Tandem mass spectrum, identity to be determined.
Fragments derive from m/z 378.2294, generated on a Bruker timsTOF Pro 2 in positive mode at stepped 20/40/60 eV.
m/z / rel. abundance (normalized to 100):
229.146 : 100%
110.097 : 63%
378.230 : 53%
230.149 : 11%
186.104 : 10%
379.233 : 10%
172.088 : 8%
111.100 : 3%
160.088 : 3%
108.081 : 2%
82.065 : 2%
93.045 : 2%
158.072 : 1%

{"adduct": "[M+H]+", "formula": "C22H27N5O", "smiles": "c1ccn2c(C3CCN(C(C)C(=O)Nc4cc(C)cc(C)c4)CC3)nnc2c1"}
